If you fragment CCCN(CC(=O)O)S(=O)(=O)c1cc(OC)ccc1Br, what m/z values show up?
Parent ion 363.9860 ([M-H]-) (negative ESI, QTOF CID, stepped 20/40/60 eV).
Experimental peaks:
78.918 100
142.881 22
248.922 86
305.981 7
363.985 48
